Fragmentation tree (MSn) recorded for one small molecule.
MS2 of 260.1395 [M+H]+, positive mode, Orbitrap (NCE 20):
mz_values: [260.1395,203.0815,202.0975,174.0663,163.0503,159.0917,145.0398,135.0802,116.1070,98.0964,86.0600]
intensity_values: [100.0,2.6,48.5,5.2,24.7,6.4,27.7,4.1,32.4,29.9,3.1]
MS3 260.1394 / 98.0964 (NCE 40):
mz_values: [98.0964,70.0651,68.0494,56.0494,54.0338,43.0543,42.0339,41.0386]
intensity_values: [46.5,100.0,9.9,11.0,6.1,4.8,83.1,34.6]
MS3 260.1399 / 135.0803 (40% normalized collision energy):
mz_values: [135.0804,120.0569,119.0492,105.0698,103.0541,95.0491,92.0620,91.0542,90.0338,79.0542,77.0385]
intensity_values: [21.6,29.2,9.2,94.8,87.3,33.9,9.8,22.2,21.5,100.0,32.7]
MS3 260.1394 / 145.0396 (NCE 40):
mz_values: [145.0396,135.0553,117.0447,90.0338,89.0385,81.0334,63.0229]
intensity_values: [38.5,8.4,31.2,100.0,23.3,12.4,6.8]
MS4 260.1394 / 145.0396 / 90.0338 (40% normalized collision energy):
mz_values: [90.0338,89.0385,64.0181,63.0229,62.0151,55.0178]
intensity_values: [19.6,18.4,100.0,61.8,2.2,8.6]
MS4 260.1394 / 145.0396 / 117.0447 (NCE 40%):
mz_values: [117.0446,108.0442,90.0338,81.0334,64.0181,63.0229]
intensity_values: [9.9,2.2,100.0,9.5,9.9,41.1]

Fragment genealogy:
C14H18N3O2+, minus C8H6N2O2 gives C6H12N+
C14H18N3O2+, minus C6H13NO gives C8H5N2O+, minus C2HNO gives C6H4N+
C14H18N3O2+, minus C6H13NO gives C8H5N2O+, minus CO gives C7H5N2+
{"formula": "C14H17N3O2", "smiles": "CC1CN(C(=O)c2n[nH]c3ccccc23)CCCO1"}
